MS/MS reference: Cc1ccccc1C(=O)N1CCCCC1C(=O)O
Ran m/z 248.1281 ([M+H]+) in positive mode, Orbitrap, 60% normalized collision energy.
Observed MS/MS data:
strong (>30%): 91.0541 119.0492
medium (5-30%): 109.0648
weak (<5%): 65.0385 107.0491
